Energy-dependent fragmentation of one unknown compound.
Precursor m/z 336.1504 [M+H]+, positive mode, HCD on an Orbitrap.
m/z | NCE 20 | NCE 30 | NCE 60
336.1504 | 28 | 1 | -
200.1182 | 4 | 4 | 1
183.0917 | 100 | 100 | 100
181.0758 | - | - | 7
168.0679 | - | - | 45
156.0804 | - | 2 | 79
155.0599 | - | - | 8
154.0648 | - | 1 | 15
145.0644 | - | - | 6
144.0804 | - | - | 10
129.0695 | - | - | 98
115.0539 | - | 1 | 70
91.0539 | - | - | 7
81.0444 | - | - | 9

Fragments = 183.0917 C12H11N2+; 168.0679 C11H8N2+; 156.0804 C11H10N+; 154.0648 C11H8N+; 115.0539 C9H7+
Formula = C20H18FN3O
Name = 2-(2-FLUOROPHENYL)-1-{4-PHENYL-1H,4H,5H,6H,7H-IMIDAZO[4,5-C]PYRIDIN-5-YL}ETHAN-1-ONE
Smiles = O=C(Cc1ccccc1F)N1CCc2[nH]cnc2C1c1ccccc1
